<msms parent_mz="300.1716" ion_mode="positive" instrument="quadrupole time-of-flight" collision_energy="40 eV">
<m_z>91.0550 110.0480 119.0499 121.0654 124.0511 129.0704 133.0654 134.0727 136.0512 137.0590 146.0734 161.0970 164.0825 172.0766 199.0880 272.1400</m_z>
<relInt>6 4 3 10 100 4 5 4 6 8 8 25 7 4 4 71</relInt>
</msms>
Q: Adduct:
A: [M+H]+
Q: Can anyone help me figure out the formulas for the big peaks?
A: 272.1400 C15H18N3O2+; 161.0970 C11H13O+; 146.0734 C8H8N3+; 124.0511 C5H6N3O+; 121.0654 C8H9O+
Q: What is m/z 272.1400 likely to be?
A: C15H18N3O2+
Q: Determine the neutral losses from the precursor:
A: C2H4 (ethylene) to 272.1400
Q: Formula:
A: C17H21N3O2
Q: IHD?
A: 9
Q: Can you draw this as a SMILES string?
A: CCOc1cc(N2CCC(c3ccc(OC)cc3)C2)ncn1
